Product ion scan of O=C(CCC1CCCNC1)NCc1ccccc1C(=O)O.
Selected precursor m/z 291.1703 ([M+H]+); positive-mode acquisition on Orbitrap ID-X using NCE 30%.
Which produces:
- faint [<5%]: 158.117
- moderate [5-30%]: 291.170	135.044	134.060
- intense [>30%]: 152.070	140.107	96.080
